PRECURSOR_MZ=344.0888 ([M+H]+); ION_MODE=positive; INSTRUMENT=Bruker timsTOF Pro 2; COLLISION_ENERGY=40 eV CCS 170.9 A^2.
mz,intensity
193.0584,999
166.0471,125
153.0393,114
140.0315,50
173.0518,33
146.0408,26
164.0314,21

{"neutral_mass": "343.0802", "precursor_ion": "C14H16F2N3O3S+", "formula": "C14H15F2N3O3S", "groups": "amide, benzene ring, pyrazole, aryl fluoride", "smiles": "CN(C)C(=O)CS(=O)(=O)Cc1ccn(-c2ccc(F)cc2F)n1"}
